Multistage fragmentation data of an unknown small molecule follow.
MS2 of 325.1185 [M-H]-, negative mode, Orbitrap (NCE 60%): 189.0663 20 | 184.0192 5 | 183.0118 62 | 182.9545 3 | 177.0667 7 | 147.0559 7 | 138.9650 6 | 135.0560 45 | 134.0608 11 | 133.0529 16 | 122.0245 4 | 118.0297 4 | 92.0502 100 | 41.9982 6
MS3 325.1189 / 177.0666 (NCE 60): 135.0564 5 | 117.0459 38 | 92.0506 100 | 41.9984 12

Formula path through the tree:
C18H17N2O4-, minus C9H8O2 gives C9H9N2O2-
formula: C18H18N2O4
smiles: c1cc(CCNC(=O)c2ccc(NC(C)=O)cc2)ccc1C(=O)O
